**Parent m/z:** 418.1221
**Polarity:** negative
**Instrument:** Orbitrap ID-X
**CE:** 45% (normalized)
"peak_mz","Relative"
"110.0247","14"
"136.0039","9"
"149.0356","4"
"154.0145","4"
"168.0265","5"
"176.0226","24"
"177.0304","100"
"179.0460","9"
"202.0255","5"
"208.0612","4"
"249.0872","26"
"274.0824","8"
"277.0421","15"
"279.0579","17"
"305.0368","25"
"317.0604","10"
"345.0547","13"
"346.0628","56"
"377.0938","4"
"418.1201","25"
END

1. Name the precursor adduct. [M-H]-
2. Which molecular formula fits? C20H19F2N3O5
3. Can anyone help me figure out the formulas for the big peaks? 274.0824 C13H12N3O4-; 249.0872 C12H13N2O4-; 202.0255 C9H4N3O3-; 179.0460 C8H7N2O3-; 177.0304 C8H5N2O3-; 176.0226 C8H4N2O3-; 136.0039 C6H2NO3-; 110.0247 C5H4NO2-
4. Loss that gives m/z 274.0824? C7H6F2O
5. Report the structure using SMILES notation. c1c(C(=O)NCc2ccc(F)cc2F)c(=O)c(O)c2n1CC1OCCC(C)N1C2=O
6. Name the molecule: Dolutegravir
